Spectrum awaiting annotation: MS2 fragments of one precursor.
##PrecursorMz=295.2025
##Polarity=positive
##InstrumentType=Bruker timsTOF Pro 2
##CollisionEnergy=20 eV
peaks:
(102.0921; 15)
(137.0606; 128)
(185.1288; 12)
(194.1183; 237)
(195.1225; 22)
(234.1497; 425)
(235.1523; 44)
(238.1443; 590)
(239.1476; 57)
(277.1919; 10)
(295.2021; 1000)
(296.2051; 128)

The [M+H]+ assignment implies a neutral mass of 295.2025 - 1.0073 = 294.1952 Da.
Within 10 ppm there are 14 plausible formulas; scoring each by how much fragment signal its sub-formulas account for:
C9H26N8OS +0.7 ppm, 85%
C16H26N2O3 +3.0 ppm, 85%
C11H27ClN6O +5.9 ppm, 84%
C10H27N6O2P +6.5 ppm, 77%
C9H23FN8O2 +8.2 ppm, 77%
Tied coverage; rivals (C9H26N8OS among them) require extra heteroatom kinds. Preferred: C16H26N2O3, +3.0 ppm, RDBE 5.
Peak-by-peak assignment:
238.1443 C13H20NO3+, loss of C3H7N
234.1497 C14H20NO2+, loss of C2H7NO
194.1183 C11H16NO2+, loss of C5H11NO
137.0606 C8H9O2+, loss of C8H18N2O
Pieces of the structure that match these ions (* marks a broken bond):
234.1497 *C(C)CN(CC(*)C)C(=O)c1cc(C)c(CC)o1
137.0606 *C(=O)c1cc(C)c(CC)o1
Pretty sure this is CCc1oc(C(=O)N2CC(C)N(CCO)C(C)C2)cc1C - formula checks out as C16H26N2O3.
